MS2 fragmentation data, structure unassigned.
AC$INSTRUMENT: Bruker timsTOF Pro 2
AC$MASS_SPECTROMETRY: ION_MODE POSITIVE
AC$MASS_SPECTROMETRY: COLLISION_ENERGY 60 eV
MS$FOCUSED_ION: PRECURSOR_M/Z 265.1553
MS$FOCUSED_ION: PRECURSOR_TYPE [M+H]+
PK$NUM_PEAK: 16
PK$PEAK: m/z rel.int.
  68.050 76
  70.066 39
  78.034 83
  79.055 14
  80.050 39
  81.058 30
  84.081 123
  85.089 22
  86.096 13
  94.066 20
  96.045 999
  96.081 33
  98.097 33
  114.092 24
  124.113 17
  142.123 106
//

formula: C14H20N2O3
smiles: CC1CN(C(=O)C(C)Oc2cccnc2)CC(C)O1
name: 1-[(2R,6S)-2,6-dimethylmorpholin-4-yl]-2-(pyridin-3-yloxy)propan-1-one
